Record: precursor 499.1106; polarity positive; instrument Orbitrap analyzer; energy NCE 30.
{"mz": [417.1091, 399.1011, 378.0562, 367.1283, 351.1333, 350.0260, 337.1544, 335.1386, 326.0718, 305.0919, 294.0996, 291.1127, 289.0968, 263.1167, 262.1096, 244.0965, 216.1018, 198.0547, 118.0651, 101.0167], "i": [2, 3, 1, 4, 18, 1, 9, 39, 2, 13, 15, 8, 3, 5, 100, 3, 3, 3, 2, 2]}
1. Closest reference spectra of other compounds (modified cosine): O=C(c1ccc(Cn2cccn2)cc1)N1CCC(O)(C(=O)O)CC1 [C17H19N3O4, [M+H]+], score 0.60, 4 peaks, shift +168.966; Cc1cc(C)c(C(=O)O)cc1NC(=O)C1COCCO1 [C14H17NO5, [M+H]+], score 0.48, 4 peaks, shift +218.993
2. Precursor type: [M+H]+
3. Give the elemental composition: C23H22N4O5S2
4. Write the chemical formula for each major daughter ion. 337.1544 C20H21N2O3+; 305.0919 C18H13N2O3+; 291.1127 C18H15N2O2+; 289.0968 C18H13N2O2+
5. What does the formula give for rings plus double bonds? 15
6. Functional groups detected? ester; lactam; aniline nitrogen; sulfonamide; benzene ring; thiazole
7. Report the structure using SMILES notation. CCOC(=O)C1(C)C=C(Nc2ccc(S(=O)(=O)Nc3nccs3)cc2)C(=O)N1c1ccccc1
8. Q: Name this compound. ethyl 2-methyl-5-oxo-1-phenyl-4-[4-(1,3-thiazol-2-ylsulfamoyl)anilino]pyrrole-2-carboxylate
